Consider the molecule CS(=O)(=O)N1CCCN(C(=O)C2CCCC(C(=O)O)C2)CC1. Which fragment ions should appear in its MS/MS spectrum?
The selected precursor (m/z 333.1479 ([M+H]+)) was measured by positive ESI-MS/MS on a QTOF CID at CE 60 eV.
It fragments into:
above 30% of base peak	81.0712,99.0930
5-30%	77.0401,79.0554,101.1083,179.0858
below 5%	85.0772,99.0559,122.0281,127.0876,151.0540
